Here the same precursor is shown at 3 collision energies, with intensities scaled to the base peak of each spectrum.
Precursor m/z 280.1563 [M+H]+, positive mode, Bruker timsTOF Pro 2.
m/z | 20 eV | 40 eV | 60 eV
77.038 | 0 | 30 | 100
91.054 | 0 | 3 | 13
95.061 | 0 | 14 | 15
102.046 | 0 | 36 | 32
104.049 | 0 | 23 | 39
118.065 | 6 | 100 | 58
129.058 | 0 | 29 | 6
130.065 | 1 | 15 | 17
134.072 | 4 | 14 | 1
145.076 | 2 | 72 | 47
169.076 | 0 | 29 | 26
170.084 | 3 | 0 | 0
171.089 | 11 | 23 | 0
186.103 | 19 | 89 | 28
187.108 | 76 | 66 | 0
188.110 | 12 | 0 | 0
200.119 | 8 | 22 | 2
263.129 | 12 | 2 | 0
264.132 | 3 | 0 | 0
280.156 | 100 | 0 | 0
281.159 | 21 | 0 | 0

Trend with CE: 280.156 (C16H18N5+) dominant early, 77.038 (C6H5+) dominant late.
Q: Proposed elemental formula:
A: C16H17N5
Q: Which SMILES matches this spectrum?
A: Cc1nn(-c2ccccc2)c(C)c1NCc1ncccn1
